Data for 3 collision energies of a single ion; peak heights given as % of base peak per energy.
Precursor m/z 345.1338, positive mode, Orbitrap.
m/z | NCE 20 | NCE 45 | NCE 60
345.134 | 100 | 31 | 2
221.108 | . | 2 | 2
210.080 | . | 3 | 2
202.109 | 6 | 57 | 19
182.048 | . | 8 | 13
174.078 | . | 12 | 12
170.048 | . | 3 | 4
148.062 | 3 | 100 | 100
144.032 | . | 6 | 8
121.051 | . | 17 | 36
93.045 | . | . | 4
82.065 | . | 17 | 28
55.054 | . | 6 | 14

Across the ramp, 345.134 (C15H18ClN8+) is the base peak at the low end and 148.062 (C6H6N5+) at the high end.
- Adduct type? [M+H]+
- Formula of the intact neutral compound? C15H17ClN8
- Structure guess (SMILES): CN(c1ncc(Cl)cn1)C1CCN(c2ccc3nncn3n2)CC1
